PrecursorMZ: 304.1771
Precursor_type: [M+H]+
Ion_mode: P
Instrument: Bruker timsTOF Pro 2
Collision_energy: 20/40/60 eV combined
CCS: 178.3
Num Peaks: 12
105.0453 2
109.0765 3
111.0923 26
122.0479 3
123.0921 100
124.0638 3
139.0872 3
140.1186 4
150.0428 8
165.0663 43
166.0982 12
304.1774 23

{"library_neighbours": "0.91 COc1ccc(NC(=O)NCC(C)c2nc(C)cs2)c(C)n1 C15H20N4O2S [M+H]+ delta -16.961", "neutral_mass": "303.1695", "formula": "C15H21N5O2", "smiles": "COc1ccc(NC(=O)NCc2c(C)nn(C)c2C)c(C)n1", "name": "1-(6-methoxy-2-methylpyridin-3-yl)-3-[(1,3,5-trimethyl-1H-pyrazol-4-yl)methyl]urea"}
